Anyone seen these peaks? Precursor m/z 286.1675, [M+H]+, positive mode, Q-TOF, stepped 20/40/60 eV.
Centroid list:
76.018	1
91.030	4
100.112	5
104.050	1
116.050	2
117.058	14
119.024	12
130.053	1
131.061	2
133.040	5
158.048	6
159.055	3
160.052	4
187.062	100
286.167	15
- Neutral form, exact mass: 285.1590
- formula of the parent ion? C15H20N5O+
- Key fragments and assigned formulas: 187.062 C9H7N4O+, 160.052 C8H6N3O+, 133.040 C7H5N2O+, 119.024 C6H3N2O+, 100.112 C6H14N+
- Peak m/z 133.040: C7H5N2O+
- Assign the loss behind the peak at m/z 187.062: C6H13N
- Identify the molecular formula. C15H19N5O
- What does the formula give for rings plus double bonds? 9
- Groups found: urea; pyridine; piperidine; pyrazole
- Structure, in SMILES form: CC1CCCN(C(=O)Nc2ccc(-n3cccn3)nc2)C1
